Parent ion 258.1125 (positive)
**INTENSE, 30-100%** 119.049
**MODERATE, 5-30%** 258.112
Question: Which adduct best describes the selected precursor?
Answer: [M+H]+
Question: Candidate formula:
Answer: C15H15NO3
Question: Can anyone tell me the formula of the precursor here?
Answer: C15H16NO3+
Question: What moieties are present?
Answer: carboxylic acid, ketone, benzene ring
Question: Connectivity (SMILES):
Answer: Cc1ccc(C(=O)c2ccc(CC(=O)O)n2C)cc1
Question: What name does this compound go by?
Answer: tolmetin
Question: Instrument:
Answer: Orbitrap ID-X
Question: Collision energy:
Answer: NCE 20
